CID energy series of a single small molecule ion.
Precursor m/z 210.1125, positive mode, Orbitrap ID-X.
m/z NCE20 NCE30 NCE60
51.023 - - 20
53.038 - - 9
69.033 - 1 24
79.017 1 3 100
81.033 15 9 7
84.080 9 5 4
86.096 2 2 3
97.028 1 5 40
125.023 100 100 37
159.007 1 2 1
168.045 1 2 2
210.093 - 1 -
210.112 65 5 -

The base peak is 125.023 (C6H5O3+) when the collision energy is low and 79.017 (C5H3O+) when it is high.
Q: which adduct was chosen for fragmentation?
[M+H]+
Key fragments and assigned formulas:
125.023 C6H5O3+; 97.028 C5H5O2+; 81.033 C5H5O+; 79.017 C5H3O+; 69.033 C4H5O+; 51.023 C4H3+
Formula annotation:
C11H15NO3
Structure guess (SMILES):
O=C(O)c1ccc(CN2CCCCC2)o1
